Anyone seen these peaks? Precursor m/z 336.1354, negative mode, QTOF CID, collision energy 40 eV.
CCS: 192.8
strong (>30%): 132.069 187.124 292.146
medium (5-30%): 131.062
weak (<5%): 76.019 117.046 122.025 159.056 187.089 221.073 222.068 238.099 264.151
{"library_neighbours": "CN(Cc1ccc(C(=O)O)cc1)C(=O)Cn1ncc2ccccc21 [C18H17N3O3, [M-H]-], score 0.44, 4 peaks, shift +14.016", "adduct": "[M-H]-", "formula": "C19H19N3O3", "name": "6-[4-(cyclopropylmethyl)-1,2,3,4-tetrahydroquinoxaline-1-carbonyl]pyridine-3-carboxylic acid", "smiles": "O=C(O)c1ccc(C(=O)N2CCN(CC3CC3)c3ccccc32)nc1"}
